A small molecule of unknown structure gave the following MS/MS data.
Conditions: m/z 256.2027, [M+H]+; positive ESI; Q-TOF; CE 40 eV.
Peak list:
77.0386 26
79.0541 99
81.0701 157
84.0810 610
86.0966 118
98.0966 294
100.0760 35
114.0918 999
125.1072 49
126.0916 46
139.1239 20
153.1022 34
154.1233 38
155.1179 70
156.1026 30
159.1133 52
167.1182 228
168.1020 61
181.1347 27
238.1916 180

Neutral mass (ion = [M+H]+): 256.2027 - 1.0073 = 255.1954 Da.
Only C13H25N3O2 satisfies the 10 ppm criterion, deviating by +2.9 ppm (RDBE 3).
Given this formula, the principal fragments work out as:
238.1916 C13H24N3O+, loss of water (H2O)
167.1182 C9H15N2O+, loss of C4H11NO
155.1179 C8H15N2O+, loss of C5H11NO
114.0918 C6H12NO+, loss of C7H14N2O
98.0966 C6H12N+, loss of C7H14N2O2
86.0966 C5H12N+, loss of C8H14N2O2
84.0810 C5H10N+, loss of C8H16N2O2; tetrahydropyridinium (piperidine type)
81.0701 C6H9+, loss of C7H17N3O2
79.0541 C6H7+, loss of C7H19N3O2
Which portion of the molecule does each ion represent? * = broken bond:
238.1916 *CCN(CC)CC(*)C(=O)N1CCCCC1CN
167.1182 *CC(*)C(=O)N1CCCCC1CN
155.1179 *C(*)C(=O)N1CCCCC1CN
114.0918 *C1CN(CC)CCO1
Solution: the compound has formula C13H25N3O2 and SMILES CCN1CCOC(C(=O)N2CCCCC2CN)C1.
